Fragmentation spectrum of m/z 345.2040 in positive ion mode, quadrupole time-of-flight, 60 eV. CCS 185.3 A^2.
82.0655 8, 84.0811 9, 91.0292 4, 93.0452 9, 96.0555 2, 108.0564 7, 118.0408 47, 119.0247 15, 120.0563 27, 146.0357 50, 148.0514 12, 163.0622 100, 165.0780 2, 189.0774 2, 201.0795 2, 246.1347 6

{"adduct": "[M+H]+", "neutral_mass": "344.1961", "formula": "C17H24N6O2", "fragments": "163.0622 C7H7N4O+; 148.0514 C7H6N3O+; 146.0357 C7H4N3O+; 120.0563 C6H6N3+; 118.0408 C6H4N3+", "smiles": "CC(C)(C)NC(=O)N1CCC(NC(=O)c2ccc3nncn3c2)CC1", "name": "N-tert-butyl-4-{[1,2,4]triazolo[4,3-a]pyridine-6-amido}piperidine-1-carboxamide"}
